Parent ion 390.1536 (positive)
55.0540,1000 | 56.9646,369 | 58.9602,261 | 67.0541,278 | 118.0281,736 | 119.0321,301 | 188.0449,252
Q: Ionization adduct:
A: [M+Na]+
Q: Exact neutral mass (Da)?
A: 367.1644
Q: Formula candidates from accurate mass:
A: C19H21N5O3 (-0.2 ppm), C16H30FNO3S2 (-2.0 ppm), C13H27Cl2N7O (-2.8 ppm); 27 CHNOPSFCl formulas within 5 ppm
Q: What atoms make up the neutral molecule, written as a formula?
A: C19H21N5O3
Q: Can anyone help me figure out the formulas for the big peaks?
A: 67.0541 C5H7+, 55.0540 C4H7+
Q: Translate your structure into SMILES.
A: CC1CCCCCN1C(=O)c1cc(-c2ccco2)n2cnc(C(N)=O)c2n1
Q: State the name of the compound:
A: 4-(furan-2-yl)-2-(2-methylazepane-1-carbonyl)imidazo[1,5-a]pyrimidine-8-carboxamide
Q: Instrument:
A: Orbitrap ID-X
Q: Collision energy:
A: NCE 60
